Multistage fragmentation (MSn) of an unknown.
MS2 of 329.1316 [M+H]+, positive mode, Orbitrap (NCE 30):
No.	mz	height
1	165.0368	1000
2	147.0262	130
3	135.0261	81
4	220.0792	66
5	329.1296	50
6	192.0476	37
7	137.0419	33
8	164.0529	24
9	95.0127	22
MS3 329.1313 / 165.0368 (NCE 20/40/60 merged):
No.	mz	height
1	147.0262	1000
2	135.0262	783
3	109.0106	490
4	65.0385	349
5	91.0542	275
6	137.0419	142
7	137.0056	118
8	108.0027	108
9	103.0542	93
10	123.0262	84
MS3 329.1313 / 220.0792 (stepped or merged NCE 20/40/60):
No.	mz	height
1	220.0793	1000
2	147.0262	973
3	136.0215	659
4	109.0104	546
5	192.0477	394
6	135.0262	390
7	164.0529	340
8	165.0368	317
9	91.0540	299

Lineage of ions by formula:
C18H21N2O2S+, minus C9H12N2O gives C9H9OS+
C18H21N2O2S+, minus C6H7NO gives C12H14NOS+
{"formula": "C18H20N2O2S", "smiles": "CSc1ccccc1C(=O)N1CCCC(Oc2ccncc2)C1"}
